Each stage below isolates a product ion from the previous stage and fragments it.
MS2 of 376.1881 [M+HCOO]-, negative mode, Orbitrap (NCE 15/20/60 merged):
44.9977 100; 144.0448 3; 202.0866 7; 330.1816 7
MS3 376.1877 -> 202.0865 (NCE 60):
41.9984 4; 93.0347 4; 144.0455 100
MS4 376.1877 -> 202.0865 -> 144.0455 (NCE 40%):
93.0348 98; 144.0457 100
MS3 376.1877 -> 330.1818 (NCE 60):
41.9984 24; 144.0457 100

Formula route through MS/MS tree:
C19H26N3O5- -(C7H14N2O3)-> C12H12NO2- -(C3H6O)-> C9H6NO-
C19H26N3O5- -(CH2O2)-> C18H24N3O3-
formula	C18H25N3O3
smiles	CCOc1ccc(C2CC2NC(=O)N2CC(=O)N(C)C(C)C2)cc1
